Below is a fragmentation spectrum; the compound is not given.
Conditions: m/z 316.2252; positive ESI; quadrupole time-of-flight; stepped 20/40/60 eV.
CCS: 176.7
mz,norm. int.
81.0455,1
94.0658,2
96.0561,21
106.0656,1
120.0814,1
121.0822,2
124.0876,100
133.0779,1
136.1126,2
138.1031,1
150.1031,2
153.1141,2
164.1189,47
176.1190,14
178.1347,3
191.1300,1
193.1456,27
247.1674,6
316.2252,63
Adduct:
[M+H]+
Suggest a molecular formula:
C16H25N7
Annotation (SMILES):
CCn1nc(C)c(CN2CCCC2c2ccc(N(C)C)nn2)n1
